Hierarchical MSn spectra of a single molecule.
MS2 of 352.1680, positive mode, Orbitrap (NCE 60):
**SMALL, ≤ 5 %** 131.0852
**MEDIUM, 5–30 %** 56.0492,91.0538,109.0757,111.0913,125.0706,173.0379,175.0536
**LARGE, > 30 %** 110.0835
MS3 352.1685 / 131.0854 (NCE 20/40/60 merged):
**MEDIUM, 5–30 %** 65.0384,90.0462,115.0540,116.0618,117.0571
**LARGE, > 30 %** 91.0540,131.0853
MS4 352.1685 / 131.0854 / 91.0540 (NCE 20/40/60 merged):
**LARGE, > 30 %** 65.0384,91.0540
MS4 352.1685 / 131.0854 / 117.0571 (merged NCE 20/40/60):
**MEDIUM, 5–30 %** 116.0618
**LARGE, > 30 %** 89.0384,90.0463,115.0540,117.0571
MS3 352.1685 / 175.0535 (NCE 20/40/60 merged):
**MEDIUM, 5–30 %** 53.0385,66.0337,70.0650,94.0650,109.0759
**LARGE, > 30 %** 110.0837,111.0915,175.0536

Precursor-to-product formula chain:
C17H26N3O3S+, minus C7H15N3O3S gives C10H11+, minus C3H4 gives C7H7+
C17H26N3O3S+, minus C11H15NO gives C6H11N2O2S+
{"adduct": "[M+H]+", "formula": "C17H25N3O3S", "name": "N-(2-methoxy-2-phenylbutyl)-1,3,5-trimethyl-1H-pyrazole-4-sulfonamide", "smiles": "CCC(CNS(=O)(=O)c1c(C)nn(C)c1C)(OC)c1ccccc1"}
